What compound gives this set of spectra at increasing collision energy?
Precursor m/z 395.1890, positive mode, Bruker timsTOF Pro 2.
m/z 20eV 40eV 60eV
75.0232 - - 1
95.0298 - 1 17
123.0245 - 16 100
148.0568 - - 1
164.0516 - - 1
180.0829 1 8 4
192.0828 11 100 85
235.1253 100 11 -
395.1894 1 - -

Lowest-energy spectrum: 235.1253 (C13H16FN2O+) on top. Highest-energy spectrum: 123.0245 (C7H4FO+) on top.
Adduct	[M+H]+
Formula	C22H23FN4O2
Smiles	O=C(c1ccc(F)cc1)N1CCCN(CCc2nc3ccccc3c(=O)[nH]2)CC1
